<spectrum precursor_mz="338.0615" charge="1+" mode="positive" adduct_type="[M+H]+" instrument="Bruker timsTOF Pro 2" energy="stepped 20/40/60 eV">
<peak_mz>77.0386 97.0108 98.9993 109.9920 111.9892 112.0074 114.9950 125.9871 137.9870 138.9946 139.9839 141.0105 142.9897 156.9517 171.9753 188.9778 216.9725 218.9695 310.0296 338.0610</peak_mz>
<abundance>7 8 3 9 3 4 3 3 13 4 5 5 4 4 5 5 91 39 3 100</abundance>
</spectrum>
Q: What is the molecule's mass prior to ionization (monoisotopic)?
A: 337.0539
Q: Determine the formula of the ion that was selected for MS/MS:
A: C16H17ClNO3S+
Q: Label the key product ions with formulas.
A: 216.9725 C8H6ClO3S+; 137.9870 C7H3ClO+; 77.0386 C6H5+
Q: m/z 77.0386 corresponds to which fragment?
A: C6H5+
Q: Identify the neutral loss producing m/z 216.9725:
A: C8H11N
Q: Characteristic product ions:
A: 77.0386 = phenyl
Q: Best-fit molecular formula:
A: C16H16ClNO3S
Q: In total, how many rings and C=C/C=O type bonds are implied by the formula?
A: 9
Q: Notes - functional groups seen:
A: amide; benzene ring; aryl chloride
Q: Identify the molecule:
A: 4-chloro-N-(3-ethylphenyl)-3-methanesulfonylbenzamide
Q: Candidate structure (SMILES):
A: C(C)c1cccc(NC(=O)c2ccc(Cl)c(S(C)(=O)=O)c2)c1
